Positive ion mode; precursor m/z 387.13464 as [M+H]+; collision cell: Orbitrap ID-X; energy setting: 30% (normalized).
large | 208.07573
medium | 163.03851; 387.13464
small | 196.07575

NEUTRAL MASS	386.1267
FORMULA	C23H18N2O4
FRAGMENTS	208.07573 C14H10NO+; 196.07575 C13H10NO+; 163.03851 C9H7O3+
GROUPS	amide; benzene ring
SMILES	O=C(NCc1ccc(-c2nc3ccccc3o2)cc1)c1ccc2c(c1)OCCO2
